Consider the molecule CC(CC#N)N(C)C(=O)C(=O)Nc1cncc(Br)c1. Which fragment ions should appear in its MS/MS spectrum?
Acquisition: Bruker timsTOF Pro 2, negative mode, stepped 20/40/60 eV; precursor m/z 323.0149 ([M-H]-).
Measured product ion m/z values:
78.9181: 0.54 (Br-) / 151.0508: 0.17 (C7H7N2O2-) / 170.9562: 0.93 (C5H4BrN2-) / 184.9710: 0.23 (C6H6BrN2-) / 255.9723: 1.00 (C8H7BrN3O2-) / 323.0149: 0.03 (C12H12BrN4O2-)
Collision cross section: 177.7
